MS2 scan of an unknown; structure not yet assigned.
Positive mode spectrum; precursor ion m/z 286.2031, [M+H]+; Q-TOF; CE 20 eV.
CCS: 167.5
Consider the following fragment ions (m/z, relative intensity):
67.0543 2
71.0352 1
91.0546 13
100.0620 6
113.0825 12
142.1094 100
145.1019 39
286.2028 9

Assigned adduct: [M+H]+. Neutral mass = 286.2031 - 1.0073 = 285.1958 Da.
Even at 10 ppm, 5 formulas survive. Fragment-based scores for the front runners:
C16H23N5 +1.7 ppm, 100%
C13H24FN5O -2.3 ppm, 78%
C15H28ClN3 -4.7 ppm, 1%
The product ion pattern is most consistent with C16H23N5 (mass error +1.7 ppm, RDBE 8).
Peak-by-peak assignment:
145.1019 C11H13+, loss of C5H11N5
142.1094 C5H12N5+, loss of C11H12
113.0825 C4H9N4+, loss of C12H15N
100.0620 C2H6N5+, loss of C14H18
91.0546 C7H7+, loss of C9H17N5; benzyl/tropylium
Interpreted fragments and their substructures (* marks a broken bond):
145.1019 *C(c1ccccc1)C1CCC1
142.1094 *NCc1nnnn1CCC
113.0825 *c1nnnn1CCC
100.0620 *NCc1nnnn1*
Identified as CCCn1nnnc1CNC(c1ccccc1)C1CCC1 (molecular formula C16H23N5).
A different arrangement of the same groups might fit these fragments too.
